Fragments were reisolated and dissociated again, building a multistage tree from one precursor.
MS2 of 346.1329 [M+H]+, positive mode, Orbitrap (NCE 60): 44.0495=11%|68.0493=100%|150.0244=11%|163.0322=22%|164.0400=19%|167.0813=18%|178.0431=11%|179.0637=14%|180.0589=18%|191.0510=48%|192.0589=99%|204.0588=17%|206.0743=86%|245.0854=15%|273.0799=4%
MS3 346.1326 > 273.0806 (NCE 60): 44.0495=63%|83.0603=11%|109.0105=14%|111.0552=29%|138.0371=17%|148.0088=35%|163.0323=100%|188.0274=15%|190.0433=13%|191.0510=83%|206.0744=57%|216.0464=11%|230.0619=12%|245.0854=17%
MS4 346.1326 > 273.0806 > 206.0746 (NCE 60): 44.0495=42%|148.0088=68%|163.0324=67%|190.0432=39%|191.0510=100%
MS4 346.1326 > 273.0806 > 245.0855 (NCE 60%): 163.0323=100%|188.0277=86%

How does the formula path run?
C16H20N5O2S+ -(C3H7NO)-> C13H13N4OS+ -(C3HNO)-> C10H12N3S+
C16H20N5O2S+ -(C3H7NO)-> C13H13N4OS+ -(CO)-> C12H13N4S+
Elemental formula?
C16H19N5O2S
Proposed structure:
CCc1cc2c(N3CCN4C(=O)N(CC)C(=O)C4C3)ncnc2s1
